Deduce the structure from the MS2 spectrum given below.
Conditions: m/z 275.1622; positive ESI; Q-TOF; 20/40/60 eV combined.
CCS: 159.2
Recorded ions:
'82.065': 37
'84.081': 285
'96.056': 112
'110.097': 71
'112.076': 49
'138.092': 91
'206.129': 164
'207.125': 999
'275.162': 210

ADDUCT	[M+H]+
NEUTRAL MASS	274.1542
FORMULA	C13H18N6O
RDBE	8
GROUPS	amide; pyrrolidine; pyrazole
SMILES	CC(C(=O)N1CCCC1Cn1cccn1)n1cncn1
